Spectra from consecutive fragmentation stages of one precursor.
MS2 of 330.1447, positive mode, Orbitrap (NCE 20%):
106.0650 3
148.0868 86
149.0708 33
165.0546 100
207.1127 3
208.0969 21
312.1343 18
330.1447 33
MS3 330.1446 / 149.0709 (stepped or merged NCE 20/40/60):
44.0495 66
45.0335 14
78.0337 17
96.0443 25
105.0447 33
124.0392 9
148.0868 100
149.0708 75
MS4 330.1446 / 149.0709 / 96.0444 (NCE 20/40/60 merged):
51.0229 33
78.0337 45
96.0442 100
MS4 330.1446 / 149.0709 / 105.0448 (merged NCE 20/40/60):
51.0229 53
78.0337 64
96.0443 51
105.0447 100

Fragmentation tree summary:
C17H20N3O4+, minus C9H11NO3 gives C8H9N2O+, minus C3H3N gives C5H6NO+
C17H20N3O4+, minus C9H11NO3 gives C8H9N2O+, minus C2H4O gives C6H5N2+
Which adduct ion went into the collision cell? [M+H]+
Formula: C17H19N3O4
Putative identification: N-{2-[(3,5-dimethoxybenzoyl)amino]ethyl}-2-pyridinecarboxamide
Identify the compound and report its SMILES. COc1cc(OC)cc(C(=O)NCCNC(=O)c2ccccn2)c1
